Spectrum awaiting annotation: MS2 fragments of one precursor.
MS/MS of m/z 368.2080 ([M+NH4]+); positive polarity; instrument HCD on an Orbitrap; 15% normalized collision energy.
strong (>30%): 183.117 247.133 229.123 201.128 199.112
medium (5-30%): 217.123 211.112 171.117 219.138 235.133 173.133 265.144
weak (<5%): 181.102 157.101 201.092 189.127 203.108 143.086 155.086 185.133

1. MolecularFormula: C19H26O6
2. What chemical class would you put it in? Terpene lactones
3. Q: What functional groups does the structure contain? ester, lactone, alcohol
4. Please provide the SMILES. C1(=C)C(=O)OC2C=C(CO)CCCC(CO)CC(OC(=O)C(=C)C)C12
5. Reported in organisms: Sigesbeckia orientalis, Parkinsonia aculeata
